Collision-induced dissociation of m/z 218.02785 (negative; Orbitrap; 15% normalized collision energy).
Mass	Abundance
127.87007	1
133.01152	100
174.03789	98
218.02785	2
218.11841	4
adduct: [M-H]-
neutral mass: 219.0354
candidate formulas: C11H9NO2S (-1.2 ppm), C5H8F3NO5 (-1.5 ppm), C6H10ClN5S (+2.7 ppm); 7 CHNOPSFCl formulas within 5 ppm
formula: C11H9NO2S
